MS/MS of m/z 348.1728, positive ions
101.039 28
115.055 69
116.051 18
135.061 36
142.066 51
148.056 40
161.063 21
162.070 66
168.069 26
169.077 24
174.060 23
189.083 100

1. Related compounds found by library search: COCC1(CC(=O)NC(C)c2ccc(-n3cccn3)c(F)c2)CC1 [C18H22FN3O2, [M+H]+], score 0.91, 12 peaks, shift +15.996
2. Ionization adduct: [M+H]+
3. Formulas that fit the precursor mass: C18H22FN3O3 (+2.9 ppm), C26H21N (-5.4 ppm), C15H24ClF2N5 (-9.5 ppm); 52 CHNOPSFCl formulas within 10 ppm
4. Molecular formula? C18H22FN3O3
5. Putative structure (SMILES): COC1(C(=O)NC(C)c2ccc(-n3cccn3)c(F)c2)CCOCC1
6. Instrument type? Bruker timsTOF Pro 2
7. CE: 60 eV
8. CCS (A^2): 186.8
